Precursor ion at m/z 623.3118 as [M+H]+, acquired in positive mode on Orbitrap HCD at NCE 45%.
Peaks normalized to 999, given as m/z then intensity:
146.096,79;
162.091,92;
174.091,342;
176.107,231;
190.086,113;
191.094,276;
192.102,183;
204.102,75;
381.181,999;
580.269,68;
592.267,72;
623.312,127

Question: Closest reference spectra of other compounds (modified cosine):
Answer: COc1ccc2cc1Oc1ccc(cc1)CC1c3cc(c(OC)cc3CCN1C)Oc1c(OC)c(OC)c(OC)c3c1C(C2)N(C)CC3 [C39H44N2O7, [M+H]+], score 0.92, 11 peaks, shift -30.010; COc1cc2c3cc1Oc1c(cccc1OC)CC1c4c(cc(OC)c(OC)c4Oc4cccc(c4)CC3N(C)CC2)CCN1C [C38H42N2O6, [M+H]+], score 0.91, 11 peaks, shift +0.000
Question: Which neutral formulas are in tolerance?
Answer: C38H42N2O6 (+0.4 ppm), C21H47ClN8O11 (-1.2 ppm), C20H44F6N8O5S (-2.3 ppm), C29H47ClF3N4O3P (+3.0 ppm), C21H45F3N10O4S2 (+4.3 ppm); 266 CHNOPSFCl formulas within 5 ppm
Question: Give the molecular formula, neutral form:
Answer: C38H42N2O6
Question: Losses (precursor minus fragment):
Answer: CH5N (methylamine) to 592.267
Question: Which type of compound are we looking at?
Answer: Lignans, neolignans and related compounds
Question: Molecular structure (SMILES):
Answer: COc1ccc2cc1Oc1ccc(cc1)CC1c3cc(c(OC)cc3CCN1C)Oc1c(OC)c(OC)cc3c1C(C2)N(C)CC3
Question: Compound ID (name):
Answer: Pheanthine
Question: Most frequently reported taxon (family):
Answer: Menispermaceae
